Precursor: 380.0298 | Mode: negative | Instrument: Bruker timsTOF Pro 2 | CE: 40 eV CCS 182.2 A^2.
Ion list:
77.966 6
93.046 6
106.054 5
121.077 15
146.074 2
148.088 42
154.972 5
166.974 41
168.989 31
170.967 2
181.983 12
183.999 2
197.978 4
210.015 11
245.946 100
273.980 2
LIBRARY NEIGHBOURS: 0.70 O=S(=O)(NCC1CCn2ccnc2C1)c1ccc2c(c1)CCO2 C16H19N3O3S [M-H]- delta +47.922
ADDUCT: [M-H]-
FORMULA: C16H16ClN3O2S2
GROUPS: sulfonamide; benzene ring; piperidine; thiophene; imidazole; aryl chloride
SMILES: O=S(=O)(c1csc2ccc(Cl)cc12)N1CCCCC1c1ncc[nH]1
